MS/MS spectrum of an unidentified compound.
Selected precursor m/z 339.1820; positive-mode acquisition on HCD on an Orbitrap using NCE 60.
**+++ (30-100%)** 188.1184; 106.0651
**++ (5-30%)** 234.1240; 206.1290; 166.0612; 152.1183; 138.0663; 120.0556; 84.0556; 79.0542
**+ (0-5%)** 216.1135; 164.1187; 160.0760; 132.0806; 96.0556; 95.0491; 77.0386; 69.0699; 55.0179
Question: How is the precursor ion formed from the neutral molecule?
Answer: [M+H]+
Question: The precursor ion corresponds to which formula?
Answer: C19H23N4O2+
Question: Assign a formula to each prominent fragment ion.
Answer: 206.1290 C11H16N3O+; 188.1184 C11H14N3+; 152.1183 C8H14N3+; 138.0663 C6H8N3O+; 106.0651 C7H8N+
Question: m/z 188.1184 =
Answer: C11H14N3+
Question: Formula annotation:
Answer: C19H22N4O2
Question: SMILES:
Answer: O=C(Nc1cc(C2CCCC2)[nH]n1)C1CC(=O)N(c2ccccc2)C1
